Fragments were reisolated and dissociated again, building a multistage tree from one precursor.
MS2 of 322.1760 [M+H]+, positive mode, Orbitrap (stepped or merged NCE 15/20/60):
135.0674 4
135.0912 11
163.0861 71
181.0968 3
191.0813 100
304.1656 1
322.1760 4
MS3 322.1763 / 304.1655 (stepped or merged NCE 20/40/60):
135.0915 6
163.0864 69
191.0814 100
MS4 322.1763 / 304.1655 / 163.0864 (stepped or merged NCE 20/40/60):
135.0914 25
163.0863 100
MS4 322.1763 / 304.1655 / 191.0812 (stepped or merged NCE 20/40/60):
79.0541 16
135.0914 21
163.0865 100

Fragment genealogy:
C16H24N3O4+, minus H2O gives C16H22N3O3+, minus C7H11NO2 gives C9H11N2O+
C16H24N3O4+, minus H2O gives C16H22N3O3+, minus C6H11NO gives C10H11N2O2+
1. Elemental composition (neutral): C16H23N3O4
2. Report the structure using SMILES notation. CC(C)CC(NC(=O)Cn1nc2c(cc1=O)CCCC2)C(=O)O
